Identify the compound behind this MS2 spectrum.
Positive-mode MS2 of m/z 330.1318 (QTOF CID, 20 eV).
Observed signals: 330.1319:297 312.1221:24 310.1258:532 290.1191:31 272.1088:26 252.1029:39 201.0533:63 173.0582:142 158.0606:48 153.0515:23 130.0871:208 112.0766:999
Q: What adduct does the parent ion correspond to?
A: [M+H]+
Q: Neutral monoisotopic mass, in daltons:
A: 329.1239
Q: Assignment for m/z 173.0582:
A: C9H8F3+
Q: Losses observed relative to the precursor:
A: FH (hydrogen fluoride) to 310.1258
Q: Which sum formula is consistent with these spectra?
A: C16H18F3NO3
Q: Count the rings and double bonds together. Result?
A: 7
Q: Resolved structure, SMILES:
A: O=C(CCc1ccccc1C(F)(F)F)NC1CCC(C(=O)O)C1
